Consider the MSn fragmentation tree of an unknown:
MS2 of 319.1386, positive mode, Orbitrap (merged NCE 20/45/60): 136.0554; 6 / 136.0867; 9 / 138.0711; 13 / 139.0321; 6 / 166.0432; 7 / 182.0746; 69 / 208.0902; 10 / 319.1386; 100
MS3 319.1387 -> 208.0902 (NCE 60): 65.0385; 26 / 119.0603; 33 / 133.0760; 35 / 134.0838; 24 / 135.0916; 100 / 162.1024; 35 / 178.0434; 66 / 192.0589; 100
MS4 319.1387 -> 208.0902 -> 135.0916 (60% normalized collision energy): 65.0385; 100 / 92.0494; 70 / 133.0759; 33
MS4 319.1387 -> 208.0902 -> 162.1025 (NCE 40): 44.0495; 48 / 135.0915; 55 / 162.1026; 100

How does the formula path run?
C16H20FN4S+ -(C6H6FN)-> C10H14N3S+ -(CH2S)-> C9H12N3+
Q: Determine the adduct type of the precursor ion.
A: [M+H]+
Q: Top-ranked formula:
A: C16H19FN4S
Q: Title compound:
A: 4-[4-(4-fluorophenyl)piperazin-1-yl]-5-methyl-2-(methylsulfanyl)pyrimidine
Q: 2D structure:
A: CSc1ncc(C)c(N2CCN(c3ccc(F)cc3)CC2)n1
